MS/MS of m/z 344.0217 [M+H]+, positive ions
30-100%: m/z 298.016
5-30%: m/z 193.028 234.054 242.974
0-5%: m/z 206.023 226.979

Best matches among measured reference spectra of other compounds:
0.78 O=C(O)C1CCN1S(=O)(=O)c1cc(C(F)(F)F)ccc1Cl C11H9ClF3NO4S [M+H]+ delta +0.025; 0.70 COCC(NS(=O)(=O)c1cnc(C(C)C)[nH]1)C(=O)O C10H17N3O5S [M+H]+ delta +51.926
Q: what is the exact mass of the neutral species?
343.0138
Q: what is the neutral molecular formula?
C11H9F4NO5S
MS2 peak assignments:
298.016 C10H8F4NO3S+, 242.974 C7H3F4O3S+
Give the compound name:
(2S)-1-[2-fluoro-6-(trifluoromethoxy)benzenesulfonyl]azetidine-2-carboxylic acid
Elucidated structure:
O=C(O)C1CCN1S(=O)(=O)c1c(F)cccc1OC(F)(F)F
Instrument:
Bruker timsTOF Pro 2
CE:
20 eV
Collision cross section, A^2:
158.1
